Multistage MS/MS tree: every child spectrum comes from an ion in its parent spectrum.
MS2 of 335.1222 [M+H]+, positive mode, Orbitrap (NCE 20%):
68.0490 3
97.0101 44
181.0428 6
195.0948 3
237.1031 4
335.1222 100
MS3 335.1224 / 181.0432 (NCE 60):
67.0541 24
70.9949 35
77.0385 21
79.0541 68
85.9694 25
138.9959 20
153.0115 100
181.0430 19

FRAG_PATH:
C17H20FN2O2S+, minus C9H11FO gives C8H9N2OS+
{"formula": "C17H19FN2O2S", "smiles": "O=C(COc1ccc(F)cc1)NC1CCN(Cc2ccsc2)C1"}
